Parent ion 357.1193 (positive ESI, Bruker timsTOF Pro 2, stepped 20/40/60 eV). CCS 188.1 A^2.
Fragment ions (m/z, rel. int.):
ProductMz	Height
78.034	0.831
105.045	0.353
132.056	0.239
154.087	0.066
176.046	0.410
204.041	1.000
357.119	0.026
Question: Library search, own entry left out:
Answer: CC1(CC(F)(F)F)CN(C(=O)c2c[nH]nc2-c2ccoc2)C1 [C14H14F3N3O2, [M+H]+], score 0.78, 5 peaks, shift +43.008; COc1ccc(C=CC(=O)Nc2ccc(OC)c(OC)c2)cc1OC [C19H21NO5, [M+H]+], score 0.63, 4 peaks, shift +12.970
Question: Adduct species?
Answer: [M+H]+
Question: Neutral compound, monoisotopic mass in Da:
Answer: 356.1121
Question: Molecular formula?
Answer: C17H16N4O5
Question: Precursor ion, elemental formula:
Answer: C17H17N4O5+
Question: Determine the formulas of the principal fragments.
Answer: 204.041 C9H6N3O3+, 176.046 C8H6N3O2+, 154.087 C8H12NO2+, 132.056 C7H6N3+, 78.034 C5H4N+
Question: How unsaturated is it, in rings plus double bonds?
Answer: 12
Question: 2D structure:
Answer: COc1cc(NC(=O)Cn2c(-c3ccccn3)noc2=O)cc(OC)c1
